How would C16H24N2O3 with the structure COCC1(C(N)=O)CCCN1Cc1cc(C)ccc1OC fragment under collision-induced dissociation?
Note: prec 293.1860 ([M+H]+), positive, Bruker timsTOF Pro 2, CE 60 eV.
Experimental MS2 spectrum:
105.0706:100[C8H9+] 77.0395:54[C6H5+] 79.0552:51[C6H7+] 103.0550:45[C8H7+] 91.0550:4[C7H7+] 135.0811:2[C9H11O+]
Ion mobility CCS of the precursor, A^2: 166.8
